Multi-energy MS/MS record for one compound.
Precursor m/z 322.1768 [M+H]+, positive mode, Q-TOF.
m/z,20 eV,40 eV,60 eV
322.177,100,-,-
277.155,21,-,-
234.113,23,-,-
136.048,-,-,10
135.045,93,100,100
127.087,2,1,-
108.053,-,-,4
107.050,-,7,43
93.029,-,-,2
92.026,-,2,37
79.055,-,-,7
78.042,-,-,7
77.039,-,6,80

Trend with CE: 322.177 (C16H24N3O4+) dominant early, 135.045 (C8H7O2+) dominant late.
Exercise: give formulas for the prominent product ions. 277.155 C15H21N2O3+; 234.113 C13H16NO3+; 135.045 C8H7O2+; 107.050 C7H7O+; 77.039 C6H5+. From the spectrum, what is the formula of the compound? C16H23N3O4. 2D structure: COc1ccc(C(=O)N2CCOC(CN(C)CC(N)=O)C2)cc1. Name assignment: 2-({[4-(4-methoxybenzoyl)morpholin-2-yl]methyl}(methyl)amino)acetamide.
